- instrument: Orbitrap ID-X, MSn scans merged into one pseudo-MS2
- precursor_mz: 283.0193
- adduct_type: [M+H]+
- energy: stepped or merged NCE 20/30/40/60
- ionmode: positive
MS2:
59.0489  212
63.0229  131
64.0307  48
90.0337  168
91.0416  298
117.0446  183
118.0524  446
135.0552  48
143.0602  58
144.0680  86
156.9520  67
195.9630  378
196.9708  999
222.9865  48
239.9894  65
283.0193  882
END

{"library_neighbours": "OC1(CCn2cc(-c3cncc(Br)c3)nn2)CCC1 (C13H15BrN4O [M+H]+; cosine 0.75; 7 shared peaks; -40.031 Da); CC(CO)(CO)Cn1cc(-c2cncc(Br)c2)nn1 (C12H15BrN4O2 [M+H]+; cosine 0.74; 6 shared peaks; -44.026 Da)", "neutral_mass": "282.0116", "formula": "C10H11BrN4O", "precursor_ion": "C10H12BrN4O+", "smiles": "COCCn1cc(-c2cncc(Br)c2)nn1"}
